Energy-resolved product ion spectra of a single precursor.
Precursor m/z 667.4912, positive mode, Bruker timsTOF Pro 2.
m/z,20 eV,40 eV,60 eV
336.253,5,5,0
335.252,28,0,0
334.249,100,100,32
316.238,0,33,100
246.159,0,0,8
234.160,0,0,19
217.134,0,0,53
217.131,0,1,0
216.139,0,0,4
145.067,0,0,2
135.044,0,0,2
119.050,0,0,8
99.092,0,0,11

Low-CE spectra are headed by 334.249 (C19H32N3O2+); high-CE spectra are headed by 316.238 (C19H30N3O+).
1. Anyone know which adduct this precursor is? [2M+H]+
2. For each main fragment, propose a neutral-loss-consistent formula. 334.249 C19H32N3O2+; 316.238 C19H30N3O+; 234.160 C13H20N3O+; 217.134 C13H17N2O+; 99.092 C5H11N2+
3. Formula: C19H31N3O2
4. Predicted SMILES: CC(C)C(C)(O)CNC(=O)c1cccc(CN2CCN(C)CC2)c1
